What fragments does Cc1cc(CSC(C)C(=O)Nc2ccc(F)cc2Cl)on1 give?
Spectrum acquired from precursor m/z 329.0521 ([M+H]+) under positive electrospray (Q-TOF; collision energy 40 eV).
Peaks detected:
MAJOR, > 30 %: 96.0448 | MODERATE, 5–30 %: 82.0657,87.0268,128.0172,156.0485,172.0328 | MINOR, ≤ 5 %: 86.0062,128.0535,137.0638,146.0175,158.0182,165.0592
Ion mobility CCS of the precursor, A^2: 166.5
